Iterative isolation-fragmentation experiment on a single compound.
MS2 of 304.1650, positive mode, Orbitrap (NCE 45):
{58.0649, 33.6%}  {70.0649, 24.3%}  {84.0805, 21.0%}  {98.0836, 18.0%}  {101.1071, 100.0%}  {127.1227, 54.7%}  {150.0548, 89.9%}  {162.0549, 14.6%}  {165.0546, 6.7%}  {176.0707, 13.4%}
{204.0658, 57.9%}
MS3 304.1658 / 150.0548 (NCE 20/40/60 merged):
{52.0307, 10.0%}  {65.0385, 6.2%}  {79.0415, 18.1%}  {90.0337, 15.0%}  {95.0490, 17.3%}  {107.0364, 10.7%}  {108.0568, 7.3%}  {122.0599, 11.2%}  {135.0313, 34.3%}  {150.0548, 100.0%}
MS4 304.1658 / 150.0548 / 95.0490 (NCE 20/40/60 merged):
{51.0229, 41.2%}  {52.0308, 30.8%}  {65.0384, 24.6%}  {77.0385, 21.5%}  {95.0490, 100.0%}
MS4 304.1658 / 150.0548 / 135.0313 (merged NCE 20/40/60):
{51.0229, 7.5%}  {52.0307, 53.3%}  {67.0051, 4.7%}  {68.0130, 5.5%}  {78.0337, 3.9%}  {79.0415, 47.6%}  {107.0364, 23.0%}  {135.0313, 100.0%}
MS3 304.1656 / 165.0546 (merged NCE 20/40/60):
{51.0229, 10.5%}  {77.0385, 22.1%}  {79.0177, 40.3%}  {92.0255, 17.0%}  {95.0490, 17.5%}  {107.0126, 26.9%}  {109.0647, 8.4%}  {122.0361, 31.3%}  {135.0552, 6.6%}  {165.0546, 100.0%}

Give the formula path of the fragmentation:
C16H22N3O3+, minus C8H14N2O gives C8H8NO2+, minus C2HNO gives C6H7O+
C16H22N3O3+, minus C8H14N2O gives C8H8NO2+, minus CH3 gives C7H5NO2+
Question: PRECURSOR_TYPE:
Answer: [M+H]+
Question: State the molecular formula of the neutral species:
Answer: C16H21N3O3
Question: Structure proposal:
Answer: COc1cccc(N2C(=O)CC(N3CCN(C)CC3)C2=O)c1
